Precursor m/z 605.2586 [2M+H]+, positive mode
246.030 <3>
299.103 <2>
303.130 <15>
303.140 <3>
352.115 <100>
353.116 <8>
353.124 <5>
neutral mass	302.1242
formula	C14H17F3N2O2
precursor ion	C28H35F6N4O4+
instrument	Bruker timsTOF Pro 2
collision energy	20 eV
ccs	231.6
